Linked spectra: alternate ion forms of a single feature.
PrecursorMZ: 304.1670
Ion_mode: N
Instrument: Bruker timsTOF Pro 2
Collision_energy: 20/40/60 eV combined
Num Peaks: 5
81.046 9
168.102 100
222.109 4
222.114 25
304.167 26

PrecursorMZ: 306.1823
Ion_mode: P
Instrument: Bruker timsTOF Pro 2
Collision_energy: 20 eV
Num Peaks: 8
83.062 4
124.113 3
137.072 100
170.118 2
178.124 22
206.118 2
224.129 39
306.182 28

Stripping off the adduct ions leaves 305.1743 from 304.1670 as [M-H]-; 305.1750 from 306.1823 as [M+H]+.
Top-ranked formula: C16H23N3O3
Fragment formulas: from the [M-H]- precursor, 222.114 C12H16NO3-, 168.102 C9H14NO2-, 81.046 C4H5N2-
Inferred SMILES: Cc1cnn(CCC(=O)N2C(C(=O)O)CC3CCCCC32)c1
